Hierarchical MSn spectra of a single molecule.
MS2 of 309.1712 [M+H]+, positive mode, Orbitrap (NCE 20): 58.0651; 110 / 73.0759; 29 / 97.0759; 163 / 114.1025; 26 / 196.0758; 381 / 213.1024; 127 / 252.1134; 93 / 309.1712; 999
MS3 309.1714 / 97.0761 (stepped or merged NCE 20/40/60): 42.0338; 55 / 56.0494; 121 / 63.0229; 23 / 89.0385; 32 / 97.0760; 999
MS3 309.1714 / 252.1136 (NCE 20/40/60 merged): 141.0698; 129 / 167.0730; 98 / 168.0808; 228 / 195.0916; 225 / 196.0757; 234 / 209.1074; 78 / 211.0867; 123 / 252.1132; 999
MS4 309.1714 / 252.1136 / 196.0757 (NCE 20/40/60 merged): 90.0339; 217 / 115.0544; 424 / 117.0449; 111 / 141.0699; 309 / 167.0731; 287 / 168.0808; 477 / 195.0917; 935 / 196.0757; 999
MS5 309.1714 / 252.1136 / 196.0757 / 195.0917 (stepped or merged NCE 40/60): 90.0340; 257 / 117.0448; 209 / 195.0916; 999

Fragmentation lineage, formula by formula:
C18H21N4O+, minus C3H7N gives C15H14N3O+, minus C2H4N2 gives C13H10NO+
Question: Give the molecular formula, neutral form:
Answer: C18H20N4O
Question: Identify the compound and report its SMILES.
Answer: C(C)(Cc1noc(-c2ccc(-c3ccccc3)nc2C)n1)NC
